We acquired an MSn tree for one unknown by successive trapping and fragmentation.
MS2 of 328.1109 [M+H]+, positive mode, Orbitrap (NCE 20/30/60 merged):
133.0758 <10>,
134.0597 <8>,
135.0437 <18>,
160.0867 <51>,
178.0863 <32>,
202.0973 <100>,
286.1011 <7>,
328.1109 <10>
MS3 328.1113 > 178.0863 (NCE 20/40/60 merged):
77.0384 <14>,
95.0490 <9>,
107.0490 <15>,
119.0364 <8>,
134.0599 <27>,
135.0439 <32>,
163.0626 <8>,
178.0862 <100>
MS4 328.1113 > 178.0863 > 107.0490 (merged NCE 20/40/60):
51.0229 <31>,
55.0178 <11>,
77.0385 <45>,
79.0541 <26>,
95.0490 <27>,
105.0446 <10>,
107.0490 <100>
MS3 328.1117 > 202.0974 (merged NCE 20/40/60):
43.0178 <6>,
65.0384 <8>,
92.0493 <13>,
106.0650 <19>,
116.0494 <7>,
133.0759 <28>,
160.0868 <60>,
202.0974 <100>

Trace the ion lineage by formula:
C17H18N3O2S+ -(C6H6OS)-> C11H12N3O+
Question: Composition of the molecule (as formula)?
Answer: C17H17N3O2S
Question: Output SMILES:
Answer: CC(=O)Nc1ccc(C2=NN(C(C)=O)C(c3cccs3)C2)cc1
